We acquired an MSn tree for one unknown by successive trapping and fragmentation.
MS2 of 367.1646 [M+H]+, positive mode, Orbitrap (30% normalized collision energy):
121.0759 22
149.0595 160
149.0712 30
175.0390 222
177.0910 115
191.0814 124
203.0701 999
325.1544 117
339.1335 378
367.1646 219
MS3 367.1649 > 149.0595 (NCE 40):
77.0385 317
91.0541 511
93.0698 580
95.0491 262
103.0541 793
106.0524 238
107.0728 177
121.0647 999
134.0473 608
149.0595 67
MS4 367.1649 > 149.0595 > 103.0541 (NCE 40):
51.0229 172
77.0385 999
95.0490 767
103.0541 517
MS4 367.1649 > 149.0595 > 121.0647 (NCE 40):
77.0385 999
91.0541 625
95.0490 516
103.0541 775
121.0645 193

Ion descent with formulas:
C21H23N2O4+ -(C12H14N2O2)-> C9H9O2+ -(CH2O2)-> C8H7+
C21H23N2O4+ -(C12H14N2O2)-> C9H9O2+ -(CO)-> C8H9O+
- Neutral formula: C21H22N2O4
- Identify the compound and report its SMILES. CCOc1ccc2oc(C)c(C(=O)Nc3ccc(N(C)C(C)=O)cc3)c2c1
- What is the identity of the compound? 5-ETHOXY-2-METHYL-N-[4-(N-METHYLACETAMIDO)PHENYL]-1-BENZOFURAN-3-CARBOXAMIDE
